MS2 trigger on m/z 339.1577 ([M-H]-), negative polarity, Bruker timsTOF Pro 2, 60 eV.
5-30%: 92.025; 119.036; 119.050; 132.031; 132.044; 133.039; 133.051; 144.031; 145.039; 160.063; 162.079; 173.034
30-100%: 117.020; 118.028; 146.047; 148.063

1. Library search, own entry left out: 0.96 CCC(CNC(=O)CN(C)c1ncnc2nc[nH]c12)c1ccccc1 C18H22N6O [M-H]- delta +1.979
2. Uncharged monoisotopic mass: 340.1648
3. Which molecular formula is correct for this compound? C17H20N6O2
4. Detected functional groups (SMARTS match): amide, methoxy, benzene ring, imidazole, pyrimidine
5. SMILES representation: COc1ccccc1CCNC(=O)CN(C)c1ncnc2nc[nH]c12
